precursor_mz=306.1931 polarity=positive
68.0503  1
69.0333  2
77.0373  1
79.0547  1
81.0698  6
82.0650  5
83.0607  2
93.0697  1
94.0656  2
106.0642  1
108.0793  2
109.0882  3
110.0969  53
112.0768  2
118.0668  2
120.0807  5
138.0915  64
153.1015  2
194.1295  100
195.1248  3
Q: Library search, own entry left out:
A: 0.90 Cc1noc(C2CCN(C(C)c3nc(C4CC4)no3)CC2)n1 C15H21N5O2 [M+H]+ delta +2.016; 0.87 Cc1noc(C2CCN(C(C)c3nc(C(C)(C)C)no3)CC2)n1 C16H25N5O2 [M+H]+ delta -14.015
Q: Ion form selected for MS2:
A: [M+H]+
Q: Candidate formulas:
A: C12H24FN5O3 (-1.6 ppm), C15H23N5O2 (+2.1 ppm), C14H28ClN3O2 (-3.9 ppm), C10H24ClN9 (+4.9 ppm), C10H23F4N5O (+6.4 ppm); 10 CHNOPSFCl formulas within 10 ppm
Q: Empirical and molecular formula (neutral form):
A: C15H23N5O2
Q: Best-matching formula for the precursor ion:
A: C15H24N5O2+
Q: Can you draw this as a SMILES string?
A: Cc1noc(C2CCN(C(C)c3nc(C(C)C)no3)CC2)n1
Q: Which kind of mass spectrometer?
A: Bruker timsTOF Pro 2
Q: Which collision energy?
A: 40 eV
Q: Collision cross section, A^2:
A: 177.7
